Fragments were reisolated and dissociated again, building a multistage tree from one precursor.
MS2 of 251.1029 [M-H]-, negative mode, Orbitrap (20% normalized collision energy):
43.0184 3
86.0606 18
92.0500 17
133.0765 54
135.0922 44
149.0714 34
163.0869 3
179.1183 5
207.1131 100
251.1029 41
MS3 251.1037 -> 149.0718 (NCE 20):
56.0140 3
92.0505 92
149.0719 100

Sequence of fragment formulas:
C12H15N2O4- -(C4H6O3)-> C8H9N2O-
{"formula": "C12H16N2O4", "smiles": "Cc1nc(C(=O)N(C)CC(C)O)ccc1C(=O)O"}
